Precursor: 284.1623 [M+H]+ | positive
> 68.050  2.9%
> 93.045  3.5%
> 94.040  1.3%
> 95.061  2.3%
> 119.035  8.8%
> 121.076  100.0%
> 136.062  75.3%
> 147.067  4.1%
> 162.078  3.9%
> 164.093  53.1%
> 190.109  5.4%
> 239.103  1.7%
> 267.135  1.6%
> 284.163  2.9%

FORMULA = C14H17N7
FRAGMENTS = 190.109 C9H12N5+; 164.093 C7H10N5+; 162.078 C7H8N5+; 147.067 C7H7N4+; 136.062 C5H6N5+; 121.076 C7H9N2+; 119.035 C5H3N4+; 93.045 C5H5N2+
DIAGNOSTIC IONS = 136.062 = protonated adenine
RDBE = 10
SMILES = CCn1cnc2c(NC(C)c3nccc(C)n3)ncnc21
INSTRUMENT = Bruker timsTOF Pro 2
COLLISION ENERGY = 40 eV
CCS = 166.2
